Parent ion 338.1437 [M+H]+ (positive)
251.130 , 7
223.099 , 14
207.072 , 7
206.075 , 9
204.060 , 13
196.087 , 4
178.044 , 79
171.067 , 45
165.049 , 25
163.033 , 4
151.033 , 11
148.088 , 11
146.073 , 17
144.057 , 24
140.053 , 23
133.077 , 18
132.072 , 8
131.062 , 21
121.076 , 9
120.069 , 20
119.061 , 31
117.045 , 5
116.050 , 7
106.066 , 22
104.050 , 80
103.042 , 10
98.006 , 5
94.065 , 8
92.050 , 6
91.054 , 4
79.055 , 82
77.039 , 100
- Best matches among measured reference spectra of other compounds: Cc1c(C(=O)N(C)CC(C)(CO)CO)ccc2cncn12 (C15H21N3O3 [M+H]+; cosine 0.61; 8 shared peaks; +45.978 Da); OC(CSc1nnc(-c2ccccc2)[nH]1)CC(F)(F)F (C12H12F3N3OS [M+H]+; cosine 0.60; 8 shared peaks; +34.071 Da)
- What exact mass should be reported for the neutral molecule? 337.1361
- What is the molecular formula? C18H19N5S
- Resolved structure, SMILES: CCn1c(Sc2ncnc3c2CCCC3)nnc1-c1ccccc1
- Which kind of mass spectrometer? Bruker timsTOF Pro 2
- CE: 60 eV
- CCS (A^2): 182.1
